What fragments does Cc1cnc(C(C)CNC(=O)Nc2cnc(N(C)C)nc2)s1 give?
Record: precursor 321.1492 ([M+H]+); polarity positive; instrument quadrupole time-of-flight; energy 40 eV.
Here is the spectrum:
73.0111:36 112.0217:42[C5H6NS+] 122.0353:60[C5H4N3O+] 127.0457:26[C6H9NS+] 128.0538:341[C6H10NS+] 137.0836:31[C6H9N4+] 139.0977:37[C6H11N4+] 140.0538:444[C7H10NS+] 142.0496:25 150.0548:148[C6H6N4O+] 157.0797:61[C7H13N2S+] 163.0625:102[C7H7N4O+] 165.0780:999[C7H9N4O+] 183.0598:118[C8H11N2OS+]
